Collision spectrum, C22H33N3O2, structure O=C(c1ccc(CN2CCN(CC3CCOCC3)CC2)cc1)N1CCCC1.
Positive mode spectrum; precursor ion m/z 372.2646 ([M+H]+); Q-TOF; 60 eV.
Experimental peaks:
• m/z 70.066 ab 6.0 label C4H8N+
• m/z 147.092 ab 8.9 label C9H11N2+
• m/z 151.087 ab 30.8
• m/z 187.087 ab 28.3 label C11H11N2O+
• m/z 188.095 ab 27.5 label C11H12N2O+
• m/z 201.103 ab 6.4 label C12H13N2O+
• m/z 203.119 ab 100.0 label C12H15N2O+
Ion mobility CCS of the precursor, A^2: 201.2
